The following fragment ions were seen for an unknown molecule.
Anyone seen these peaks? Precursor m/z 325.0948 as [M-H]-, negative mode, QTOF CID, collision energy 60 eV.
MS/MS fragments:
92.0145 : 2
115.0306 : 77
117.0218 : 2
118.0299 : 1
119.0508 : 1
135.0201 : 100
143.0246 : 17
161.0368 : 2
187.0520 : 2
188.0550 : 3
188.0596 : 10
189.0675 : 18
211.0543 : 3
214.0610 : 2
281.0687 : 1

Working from [M-H]-: M = 325.0948 + 1.0073 = 326.1021 Da.
Candidate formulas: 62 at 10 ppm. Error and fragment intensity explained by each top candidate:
C13H15FN4O5 -1.8 ppm, 100%
C16H14N4O4 +1.8 ppm, 100%
C14H19N2O5P -3.3 ppm, 100%
C11H15ClN8O2 +4.4 ppm, 100%
Result: C16H14N4O4 (+1.8 ppm, RDBE 12). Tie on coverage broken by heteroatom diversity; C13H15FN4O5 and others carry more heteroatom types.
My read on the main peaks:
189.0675 C10H9N2O2-, loss of C6H4N2O2
188.0596 C10H8N2O2-, loss of C6H5N2O2
143.0246 C8H3N2O-, loss of C8H10N2O3
135.0201 C6H3N2O2-, loss of C10H10N2O2
115.0306 C7H3N2-, loss of C9H10N2O4
For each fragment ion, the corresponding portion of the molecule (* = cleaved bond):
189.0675 *c1ccc2c(=O)n(CC)c(=O)[nH]c2c1
188.0596 *c1ccc2c(=O)n(CC)c(=O)[nH]c2c1
135.0201 *C(=O)Nc1cccnc1O
Record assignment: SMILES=CCn1c(=O)[nH]c2cc(C(=O)Nc3cccnc3O)ccc2c1=O; formula=C16H14N4O4
